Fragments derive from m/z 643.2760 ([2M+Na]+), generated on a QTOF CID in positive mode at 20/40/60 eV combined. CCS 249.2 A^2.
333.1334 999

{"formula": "C17H18N4O2", "precursor_ion": "C34H36N8NaO4+"}
